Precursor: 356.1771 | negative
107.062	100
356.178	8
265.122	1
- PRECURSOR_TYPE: [M-H]-
- Candidate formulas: C23H23N3O (+0.7 ppm), C13H29F2N5S2 (+3.2 ppm), C16H28N3O4P (+7.4 ppm); 45 CHNOPSFCl formulas within 10 ppm
- Formula: C23H23N3O
- Product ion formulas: 107.062 C6H7N2-
- Candidate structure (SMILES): Cc1cc(NC(=O)N2CCc3ccccc3C2Cc2ccccc2)ccn1
- Which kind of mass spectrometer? Bruker timsTOF Pro 2
- Collision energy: stepped 20/40/60 eV
- Collision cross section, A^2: 193.6
